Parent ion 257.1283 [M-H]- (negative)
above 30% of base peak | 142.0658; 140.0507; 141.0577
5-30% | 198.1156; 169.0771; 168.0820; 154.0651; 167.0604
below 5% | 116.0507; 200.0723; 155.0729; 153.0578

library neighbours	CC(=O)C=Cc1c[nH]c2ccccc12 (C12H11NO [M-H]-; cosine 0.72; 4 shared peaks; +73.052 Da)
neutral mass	258.1368
formula	C15H18N2O2
rdbe	8
smiles	COC(=O)c1ccc2[nH]cc(C3CCNCC3)c2c1
instrument	Bruker timsTOF Pro 2
collision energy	60 eV
ccs	165.4
